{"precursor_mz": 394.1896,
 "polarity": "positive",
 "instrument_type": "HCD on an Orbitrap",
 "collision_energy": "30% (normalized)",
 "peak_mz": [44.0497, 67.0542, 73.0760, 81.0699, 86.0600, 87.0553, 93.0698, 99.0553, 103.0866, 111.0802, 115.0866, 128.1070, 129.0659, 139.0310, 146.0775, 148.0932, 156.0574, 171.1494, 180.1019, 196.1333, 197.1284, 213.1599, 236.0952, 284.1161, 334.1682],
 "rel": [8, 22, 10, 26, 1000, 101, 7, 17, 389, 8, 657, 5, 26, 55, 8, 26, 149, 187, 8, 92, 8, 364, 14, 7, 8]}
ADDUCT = [M+H]+
FORMULA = C20H28ClN3O3
FRAGMENTS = 213.1599 C11H21N2O2+; 115.0866 C5H11N2O+; 86.0600 C4H8NO+
SMILES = CC(=O)N1CCN(C(=O)NCCc2ccc(Cl)cc2)CCC12CCOCC2
NAME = 7-acetyl-N-[2-(4-chlorophenyl)ethyl]-3-oxa-7,10-diazaspiro[5.6]dodecane-10-carboxamide
